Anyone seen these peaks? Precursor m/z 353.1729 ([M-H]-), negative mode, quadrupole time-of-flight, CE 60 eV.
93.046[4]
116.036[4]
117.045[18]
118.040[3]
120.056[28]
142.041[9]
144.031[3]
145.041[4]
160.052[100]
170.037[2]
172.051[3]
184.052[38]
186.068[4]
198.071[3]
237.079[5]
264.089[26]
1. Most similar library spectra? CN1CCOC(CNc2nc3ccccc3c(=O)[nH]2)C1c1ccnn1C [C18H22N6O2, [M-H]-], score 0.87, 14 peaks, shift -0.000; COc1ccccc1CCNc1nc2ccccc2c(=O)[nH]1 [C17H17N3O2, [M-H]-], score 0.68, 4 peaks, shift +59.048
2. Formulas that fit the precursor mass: C14H27FN2O7 (-0.1 ppm), C18H22N6O2 (-0.7 ppm), C10H24ClFN10O (-1.5 ppm); 48 CHNOPSFCl formulas within 10 ppm
3. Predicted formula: C18H22N6O2
4. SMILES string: CN1CCOC(CNc2nc3ccccc3c(=O)[nH]2)C1c1cncn1C
